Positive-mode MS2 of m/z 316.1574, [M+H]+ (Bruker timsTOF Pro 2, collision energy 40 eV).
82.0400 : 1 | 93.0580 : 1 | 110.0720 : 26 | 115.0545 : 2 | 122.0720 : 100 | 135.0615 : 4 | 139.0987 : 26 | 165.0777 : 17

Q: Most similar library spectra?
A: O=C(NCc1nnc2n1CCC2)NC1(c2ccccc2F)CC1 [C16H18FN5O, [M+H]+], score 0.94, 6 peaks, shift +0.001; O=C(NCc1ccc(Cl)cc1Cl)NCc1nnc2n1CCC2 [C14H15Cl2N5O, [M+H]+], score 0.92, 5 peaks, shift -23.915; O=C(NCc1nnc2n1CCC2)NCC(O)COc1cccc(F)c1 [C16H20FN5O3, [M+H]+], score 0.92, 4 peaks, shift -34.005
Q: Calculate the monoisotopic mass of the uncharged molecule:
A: 315.1495
Q: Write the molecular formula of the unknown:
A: C16H18FN5O
Q: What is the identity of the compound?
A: 3-[1-(3-fluorophenyl)cyclopropyl]-1-({5H,6H,7H-pyrrolo[2,1-c][1,2,4]triazol-3-yl}methyl)urea
Q: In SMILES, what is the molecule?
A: O=C(NCc1nnc2n1CCC2)NC1(c2cccc(F)c2)CC1
